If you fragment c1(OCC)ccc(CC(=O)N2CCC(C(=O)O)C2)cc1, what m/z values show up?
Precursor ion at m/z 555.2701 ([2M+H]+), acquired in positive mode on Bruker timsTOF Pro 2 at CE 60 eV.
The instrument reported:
68.0503:2[C4H6N+]  98.0611:27[C5H8NO+]  107.0503:37[C7H7O+]  116.0718:72[C5H10NO2+]  135.0814:100[C9H11O+]  278.1417:30[C15H20NO4+]
